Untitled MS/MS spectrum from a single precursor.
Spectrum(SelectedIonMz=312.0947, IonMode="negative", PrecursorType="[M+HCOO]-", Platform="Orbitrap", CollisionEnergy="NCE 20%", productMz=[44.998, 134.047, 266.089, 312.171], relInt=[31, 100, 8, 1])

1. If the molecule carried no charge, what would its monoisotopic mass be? 267.0968
2. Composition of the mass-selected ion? C11H14N5O6-
3. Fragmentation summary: 266.089 C10H12N5O4-, 134.047 C5H4N5-
4. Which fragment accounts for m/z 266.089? C10H12N5O4-
5. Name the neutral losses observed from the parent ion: CH2O2 (formic acid from the adduct) to 266.089
6. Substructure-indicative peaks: 134.047 = deprotonated adenine
7. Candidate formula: C10H13N5O4
8. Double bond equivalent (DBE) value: 7
9. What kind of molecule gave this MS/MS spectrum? Purine nucleosides
10. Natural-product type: Carbohydrates / Nucleosides / Purine nucleos(t)ides
11. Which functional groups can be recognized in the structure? alcohol, imidazole, pyrimidine
12. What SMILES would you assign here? Nc1ncnc2c1ncn2C1OC(CO)C(O)C1O
